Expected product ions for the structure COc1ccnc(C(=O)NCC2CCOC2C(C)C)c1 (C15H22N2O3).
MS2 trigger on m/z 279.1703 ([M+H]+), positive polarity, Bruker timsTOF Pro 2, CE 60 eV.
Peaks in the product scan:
+++ (above 30% of base peak): [108.045]
++ (5-30%): [93.021, 78.034]
+ (below 5%): [126.055, 79.054, 81.070]
CCS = 166.3
